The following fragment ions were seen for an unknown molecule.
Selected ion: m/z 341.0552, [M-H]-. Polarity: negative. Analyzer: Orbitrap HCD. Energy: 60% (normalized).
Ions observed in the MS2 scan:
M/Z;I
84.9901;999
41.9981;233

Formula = C15H10F4N2O3
Smiles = FC(F)(F)Oc1ccccc1C(=O)Nc1ccc(F)c(C(N)=O)c1
